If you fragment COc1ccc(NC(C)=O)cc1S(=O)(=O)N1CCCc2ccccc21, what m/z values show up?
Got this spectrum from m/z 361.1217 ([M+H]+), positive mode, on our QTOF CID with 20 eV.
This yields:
s >30% at m/z 132.081 [C9H10N+], 133.089 [C9H11N+], 361.122 [C18H21N2O4S+].
m 5-30% at m/z 148.076 [C9H10NO+], 196.043 [C9H10NO2S+], 297.160.
w <5% at m/z 255.152.
Ion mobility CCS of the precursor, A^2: 175.9
